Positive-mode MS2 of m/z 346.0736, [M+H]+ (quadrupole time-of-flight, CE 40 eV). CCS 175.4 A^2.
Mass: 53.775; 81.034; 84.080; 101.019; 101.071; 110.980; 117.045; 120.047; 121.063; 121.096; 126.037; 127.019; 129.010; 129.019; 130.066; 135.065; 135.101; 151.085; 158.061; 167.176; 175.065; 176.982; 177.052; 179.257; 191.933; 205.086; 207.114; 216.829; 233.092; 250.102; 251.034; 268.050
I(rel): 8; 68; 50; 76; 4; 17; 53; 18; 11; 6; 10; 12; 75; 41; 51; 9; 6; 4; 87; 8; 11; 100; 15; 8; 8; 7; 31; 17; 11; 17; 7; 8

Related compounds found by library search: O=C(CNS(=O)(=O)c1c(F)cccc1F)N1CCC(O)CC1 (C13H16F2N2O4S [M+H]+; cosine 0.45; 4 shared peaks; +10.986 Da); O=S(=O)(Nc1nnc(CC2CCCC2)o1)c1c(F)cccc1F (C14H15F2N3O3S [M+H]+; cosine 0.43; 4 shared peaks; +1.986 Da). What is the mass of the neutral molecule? 345.0658. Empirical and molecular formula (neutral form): C12H15F4NO4S. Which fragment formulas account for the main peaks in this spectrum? 84.080 C5H10N+. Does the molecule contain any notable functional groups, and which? alcohol; sulfonamide; benzene ring; trifluoromethyl; aryl fluoride. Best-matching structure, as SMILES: CCC(O)CCNS(=O)(=O)c1c(F)cccc1OC(F)(F)F. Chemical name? 2-fluoro-N-(3-hydroxypentyl)-6-(trifluoromethoxy)benzene-1-sulfonamide.
